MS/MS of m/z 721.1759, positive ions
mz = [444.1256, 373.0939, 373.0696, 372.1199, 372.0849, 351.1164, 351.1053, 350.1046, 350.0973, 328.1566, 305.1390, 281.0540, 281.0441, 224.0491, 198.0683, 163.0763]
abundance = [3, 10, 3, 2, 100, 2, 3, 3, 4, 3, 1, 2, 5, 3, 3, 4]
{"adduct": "[2M+Na]+", "formula": "C15H15F4NO4", "groups": "carboxylic acid, amide, benzene ring, pyrrolidine, trifluoromethyl, aryl fluoride", "smiles": "c1(OCC(=O)N2CCC(C(=O)O)(C(F)(F)F)C2)cc(C)ccc1F", "instrument": "Bruker timsTOF Pro 2", "collision_energy": "60 eV", "ccs": "249.4"}
